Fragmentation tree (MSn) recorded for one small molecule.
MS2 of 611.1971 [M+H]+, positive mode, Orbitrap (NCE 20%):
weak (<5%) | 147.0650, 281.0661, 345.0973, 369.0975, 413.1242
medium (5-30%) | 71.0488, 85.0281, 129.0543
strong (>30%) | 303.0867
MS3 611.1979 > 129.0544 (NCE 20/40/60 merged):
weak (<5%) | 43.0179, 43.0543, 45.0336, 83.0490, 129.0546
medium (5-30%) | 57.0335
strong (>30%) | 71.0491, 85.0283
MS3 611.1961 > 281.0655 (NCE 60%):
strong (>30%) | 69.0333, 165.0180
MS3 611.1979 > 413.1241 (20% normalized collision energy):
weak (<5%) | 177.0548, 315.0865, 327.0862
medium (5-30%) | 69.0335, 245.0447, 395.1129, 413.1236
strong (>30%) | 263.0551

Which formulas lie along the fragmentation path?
C28H35O15+ -(C22H26O12)-> C6H9O3+
C28H35O15+ -(C15H22O8)-> C13H13O7+
C28H35O15+ -(C6H14O7)-> C22H21O8+
1. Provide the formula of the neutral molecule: C28H34O15
2. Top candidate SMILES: OC1C(O)C(CO)OC(Oc2cc(O)c3c(c2)OC(c2ccc(OC)c(O)c2)CC3=O)C1OC1OC(C)C(O)C(O)C1O
3. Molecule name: Neohesperidin
